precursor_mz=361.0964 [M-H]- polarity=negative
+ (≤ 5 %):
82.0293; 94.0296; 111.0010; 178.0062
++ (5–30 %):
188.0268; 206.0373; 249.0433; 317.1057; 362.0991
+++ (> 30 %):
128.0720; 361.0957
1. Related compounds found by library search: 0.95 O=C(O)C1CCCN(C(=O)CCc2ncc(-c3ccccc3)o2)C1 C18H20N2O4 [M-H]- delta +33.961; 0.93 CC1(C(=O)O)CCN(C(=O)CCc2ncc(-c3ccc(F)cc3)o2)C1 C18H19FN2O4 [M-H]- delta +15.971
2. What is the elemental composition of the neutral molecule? C18H19ClN2O4
3. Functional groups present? carboxylic acid, amide, benzene ring, pyrrolidine, aryl chloride
4. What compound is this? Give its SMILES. CC1(C(=O)O)CCN(C(=O)CCc2ncc(-c3ccc(Cl)cc3)o2)C1
5. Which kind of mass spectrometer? Bruker timsTOF Pro 2
6. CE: 20/40/60 eV combined
7. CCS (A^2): 183.4
